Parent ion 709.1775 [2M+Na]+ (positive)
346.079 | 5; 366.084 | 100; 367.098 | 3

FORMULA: C15H13F4N3O2
INSTRUMENT: Bruker timsTOF Pro 2
COLLISION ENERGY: stepped 20/40/60 eV
CCS: 261.4
